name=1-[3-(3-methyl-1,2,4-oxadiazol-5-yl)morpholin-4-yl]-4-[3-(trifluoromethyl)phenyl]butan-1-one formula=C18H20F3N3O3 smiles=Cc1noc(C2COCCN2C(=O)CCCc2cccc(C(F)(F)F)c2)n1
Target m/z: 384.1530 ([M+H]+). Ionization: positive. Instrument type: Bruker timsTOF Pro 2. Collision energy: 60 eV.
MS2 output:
big peaks (over 30%)	86.0608 [C4H8NO+] / 159.0425 [C8H6F3+]
mid-size peaks (5 to 30%)	109.0456 / 177.0520
small peaks (up to 5%)	128.0627
Ion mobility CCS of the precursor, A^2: 176.2
